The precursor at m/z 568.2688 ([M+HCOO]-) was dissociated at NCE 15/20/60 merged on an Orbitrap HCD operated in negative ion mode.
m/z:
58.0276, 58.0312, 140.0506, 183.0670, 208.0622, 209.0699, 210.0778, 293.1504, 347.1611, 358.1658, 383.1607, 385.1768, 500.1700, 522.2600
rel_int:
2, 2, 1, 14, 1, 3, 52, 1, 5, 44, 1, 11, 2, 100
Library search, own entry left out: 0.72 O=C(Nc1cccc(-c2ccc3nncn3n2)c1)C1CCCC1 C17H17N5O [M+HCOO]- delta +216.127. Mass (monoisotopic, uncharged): 523.2696. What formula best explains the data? C30H33N7O2. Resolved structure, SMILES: C=CC(=O)N1CCCC(n2nc(-c3cccc(C(=O)Nc4ccc(C(C)C)c(C)c4)c3)c3c(N)ncnc32)C1. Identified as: Discontinued See A191400.
